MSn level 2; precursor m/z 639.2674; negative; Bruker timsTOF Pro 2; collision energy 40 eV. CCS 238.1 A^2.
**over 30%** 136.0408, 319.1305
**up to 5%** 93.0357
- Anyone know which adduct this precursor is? [2M-H]-
- Identify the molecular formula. C16H20N2O5
- Candidate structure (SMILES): CC1CCCN(C(=O)COc2ccc(C(N)=O)cc2)C1C(=O)O
